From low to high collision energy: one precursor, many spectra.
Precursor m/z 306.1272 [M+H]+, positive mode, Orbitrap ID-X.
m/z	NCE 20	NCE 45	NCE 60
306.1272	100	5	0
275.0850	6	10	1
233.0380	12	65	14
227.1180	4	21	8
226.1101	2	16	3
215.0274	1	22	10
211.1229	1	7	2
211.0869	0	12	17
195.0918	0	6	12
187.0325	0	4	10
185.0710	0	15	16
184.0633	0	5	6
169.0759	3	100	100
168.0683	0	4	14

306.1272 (C15H20N3O2S+) dominates at low energy and 169.0759 (C11H9N2+) at high energy.
{"fragments": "275.0850 C14H15N2O2S+; 233.0380 C11H9N2O2S+; 215.0274 C11H7N2OS+; 195.0918 C13H11N2+; 187.0325 C10H7N2S+; 169.0759 C11H9N2+; 168.0683 C11H8N2+", "formula": "C15H19N3O2S", "smiles": "CNS(=O)(=O)c1cccnc1Nc1cccc(C(C)C)c1"}
